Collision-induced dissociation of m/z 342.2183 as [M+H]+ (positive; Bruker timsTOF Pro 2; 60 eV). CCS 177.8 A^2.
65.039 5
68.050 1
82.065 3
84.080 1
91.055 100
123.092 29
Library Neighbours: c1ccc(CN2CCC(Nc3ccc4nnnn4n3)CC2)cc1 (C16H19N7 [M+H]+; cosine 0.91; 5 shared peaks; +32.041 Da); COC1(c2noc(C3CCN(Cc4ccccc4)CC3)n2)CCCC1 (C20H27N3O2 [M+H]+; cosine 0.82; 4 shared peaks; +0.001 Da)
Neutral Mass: 341.2103
Formula: C20H27N3O2
Fragments: 123.092 C7H11N2+; 91.055 C7H7+; 65.039 C5H5+
Rdbe: 9
Smiles: N(C(=O)C(C)c1c(C)n[nH]c1C)C1CCCC1OCc1ccccc1
